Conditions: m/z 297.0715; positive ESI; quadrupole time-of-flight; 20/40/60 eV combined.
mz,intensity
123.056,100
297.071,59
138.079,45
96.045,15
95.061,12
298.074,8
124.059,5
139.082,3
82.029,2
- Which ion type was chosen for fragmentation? [M+H]+
- Give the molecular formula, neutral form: C13H13FN2O3S
- Which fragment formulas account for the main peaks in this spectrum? 138.079 C7H10N2O+
- What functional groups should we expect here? methoxy; sulfonamide; benzene ring; pyridine; aryl fluoride
- Deduced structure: c1(NS(=O)(=O)c2ccc(F)cc2)ccc(OC)nc1C
